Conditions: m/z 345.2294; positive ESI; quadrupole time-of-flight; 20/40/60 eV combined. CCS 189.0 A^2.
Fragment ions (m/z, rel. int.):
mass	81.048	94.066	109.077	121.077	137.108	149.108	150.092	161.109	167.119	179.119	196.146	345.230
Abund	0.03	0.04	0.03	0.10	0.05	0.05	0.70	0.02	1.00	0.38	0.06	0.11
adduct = [M+H]+
neutral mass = 344.2212
precursor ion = C19H29N4O2+
formula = C19H28N4O2
smiles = CCn1nccc1C1OCCC1CNC(=O)c1cc(CC(C)C)c[nH]1
